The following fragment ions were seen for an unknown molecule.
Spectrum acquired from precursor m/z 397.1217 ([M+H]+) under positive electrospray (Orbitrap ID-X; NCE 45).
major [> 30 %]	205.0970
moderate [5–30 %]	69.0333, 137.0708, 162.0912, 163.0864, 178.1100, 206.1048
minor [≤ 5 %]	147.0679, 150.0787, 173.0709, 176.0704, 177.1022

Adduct [M+H]+ -> M = 397.1217 - 1.0073 = 396.1144 Da
Of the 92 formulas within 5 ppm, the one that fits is C21H20N2O4S (+0.1 ppm, RDBE 13).
Taking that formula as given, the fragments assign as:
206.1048 C11H14N2O2+, loss of C10H7O2S
205.0970 C11H13N2O2+, loss of C10H8O2S
178.1100 C10H14N2O+, loss of C11H7O3S
177.1022 C10H13N2O+, loss of C11H8O3S
173.0709 C10H9N2O+, loss of C11H12O3S
163.0864 C9H11N2O+, loss of C12H10O3S
162.0912 C10H12NO+, loss of C11H9NO3S
137.0708 C7H9N2O+, loss of C14H12O3S
69.0333 C4H5O+, loss of C17H16N2O3S
Substructure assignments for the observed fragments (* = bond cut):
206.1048 *Nc1ccc(N2CCCC2=O)c(OC)c1
205.0970 *Nc1ccc(N2CCCC2=O)c(OC)c1
173.0709 *Nc1ccc(N2CCCC2=O)c(*)c1
69.0333 *CCCC(*)=O
The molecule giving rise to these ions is COc1cc(NS(=O)(=O)c2ccc3ccccc3c2)ccc1N1CCCC1=O (C21H20N2O4S).
